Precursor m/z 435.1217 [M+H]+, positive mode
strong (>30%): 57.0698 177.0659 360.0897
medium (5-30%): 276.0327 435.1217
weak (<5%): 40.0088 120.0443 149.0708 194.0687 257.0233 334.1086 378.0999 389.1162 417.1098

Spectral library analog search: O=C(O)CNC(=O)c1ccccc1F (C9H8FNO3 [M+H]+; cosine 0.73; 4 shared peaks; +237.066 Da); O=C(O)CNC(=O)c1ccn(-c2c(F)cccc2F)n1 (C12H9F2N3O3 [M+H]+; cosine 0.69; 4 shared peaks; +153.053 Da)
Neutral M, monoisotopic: 434.1148
Which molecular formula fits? C20H22N2O7S
Which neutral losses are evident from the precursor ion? CH2O2 (formic acid (or H2O + CO)) to 389.1162; C2H5NO2 (glycine) to 360.0897
Deduced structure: C(=O)(O)CNC(=O)c1ccccc1NS(=O)(=O)c1ccc(OC(=O)C(C)(C)C)cc1
Name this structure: Sivelestat
Which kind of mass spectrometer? Orbitrap ID-X
Which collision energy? NCE 15%
